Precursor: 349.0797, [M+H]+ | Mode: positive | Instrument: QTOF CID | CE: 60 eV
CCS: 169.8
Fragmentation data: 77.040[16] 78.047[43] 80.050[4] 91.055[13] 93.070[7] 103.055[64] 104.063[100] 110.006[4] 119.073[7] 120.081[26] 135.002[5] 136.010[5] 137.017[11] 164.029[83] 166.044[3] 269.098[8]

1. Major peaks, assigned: 164.029 C7H6N3S+, 137.017 C6H5N2S+, 120.081 C8H10N+, 104.063 C8H8+, 103.055 C8H7+, 91.055 C7H7+, 78.047 C6H6+, 77.040 C6H5+
2. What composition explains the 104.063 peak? C8H8+
3. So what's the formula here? C15H16N4O2S2
4. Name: (3-{[methyl({thieno[3,2-d]pyrimidin-4-yl})amino]methyl}phenyl)methanesulfonamide
5. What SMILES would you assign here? CN(Cc1cccc(CS(N)(=O)=O)c1)c1ncnc2ccsc12
